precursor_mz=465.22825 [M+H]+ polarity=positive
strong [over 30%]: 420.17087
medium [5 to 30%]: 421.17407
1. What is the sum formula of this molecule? C29H28N4O2
2. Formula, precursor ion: C29H29N4O2+
3. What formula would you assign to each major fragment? 420.17087 C27H22N3O2+
4. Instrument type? Orbitrap ID-X
5. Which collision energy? NCE 15
